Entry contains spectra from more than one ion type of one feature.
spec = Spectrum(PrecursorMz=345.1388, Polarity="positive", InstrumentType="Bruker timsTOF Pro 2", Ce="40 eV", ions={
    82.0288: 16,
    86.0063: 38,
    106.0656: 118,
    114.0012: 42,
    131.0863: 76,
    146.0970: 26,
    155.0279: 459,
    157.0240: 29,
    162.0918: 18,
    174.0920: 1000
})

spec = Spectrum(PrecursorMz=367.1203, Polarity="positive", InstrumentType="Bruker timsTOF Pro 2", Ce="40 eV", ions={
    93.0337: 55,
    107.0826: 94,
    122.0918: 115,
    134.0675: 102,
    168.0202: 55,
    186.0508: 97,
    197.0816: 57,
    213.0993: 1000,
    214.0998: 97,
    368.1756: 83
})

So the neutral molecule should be 344.1315 from 345.1388 as [M+H]+, 344.1311 from 367.1203 as [M+Na]+.
1. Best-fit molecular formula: C17H20N4O2S
2. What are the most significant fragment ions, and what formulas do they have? from the [M+H]+ precursor, 174.0920 C11H12NO+, 155.0279 C6H7N2OS+, 131.0863 C10H11+, 106.0656 C7H8N+
3. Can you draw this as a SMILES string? CNc1snc(C)c1C(=O)NCc1ccc(N2CCCC2=O)cc1
